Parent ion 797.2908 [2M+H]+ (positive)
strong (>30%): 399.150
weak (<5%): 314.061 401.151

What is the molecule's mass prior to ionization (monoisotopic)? 398.1413. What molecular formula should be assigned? C20H22N4O3S. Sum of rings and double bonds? 12. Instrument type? Bruker timsTOF Pro 2. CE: 20 eV. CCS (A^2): 284.1.
